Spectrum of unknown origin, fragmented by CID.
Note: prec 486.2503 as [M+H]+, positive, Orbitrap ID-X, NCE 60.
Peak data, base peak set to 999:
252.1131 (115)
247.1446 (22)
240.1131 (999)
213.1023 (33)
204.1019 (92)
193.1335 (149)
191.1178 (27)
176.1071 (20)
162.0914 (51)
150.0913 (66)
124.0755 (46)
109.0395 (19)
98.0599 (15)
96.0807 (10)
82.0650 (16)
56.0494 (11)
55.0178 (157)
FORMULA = C28H31N5O3
GROUPS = amide; methoxy; aniline nitrogen; benzene ring; piperazine; pyrazole
SMILES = COc1cccc(N2CCN(C(=O)CCn3ccn4nc(-c5ccc(C)c(C)c5)cc4c3=O)CC2)c1
